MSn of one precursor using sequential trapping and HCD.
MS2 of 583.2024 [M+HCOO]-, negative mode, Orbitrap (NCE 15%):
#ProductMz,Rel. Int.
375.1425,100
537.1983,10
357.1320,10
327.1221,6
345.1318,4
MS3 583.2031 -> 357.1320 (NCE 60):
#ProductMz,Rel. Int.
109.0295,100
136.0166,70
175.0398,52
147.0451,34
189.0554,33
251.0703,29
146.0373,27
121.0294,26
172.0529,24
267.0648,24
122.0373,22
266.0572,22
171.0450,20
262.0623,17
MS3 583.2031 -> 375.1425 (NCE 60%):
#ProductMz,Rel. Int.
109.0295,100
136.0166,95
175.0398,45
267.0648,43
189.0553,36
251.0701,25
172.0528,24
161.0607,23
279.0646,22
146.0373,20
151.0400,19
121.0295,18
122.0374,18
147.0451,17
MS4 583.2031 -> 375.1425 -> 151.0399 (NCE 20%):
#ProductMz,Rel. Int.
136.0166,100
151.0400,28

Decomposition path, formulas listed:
C27H35O14- -(C7H14O8)-> C20H21O6-
C27H35O14- -(C7H12O7)-> C20H23O7- -(C12H16O4)-> C8H7O3-
Formula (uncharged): C26H34O12. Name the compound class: Lignans, neolignans and related compounds > Lignan glycosides. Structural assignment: COc1cc(C(O)C2COC(c3ccc(OC4OC(CO)C(O)C(O)C4O)c(OC)c3)C2CO)ccc1O. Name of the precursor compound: challenge-125.
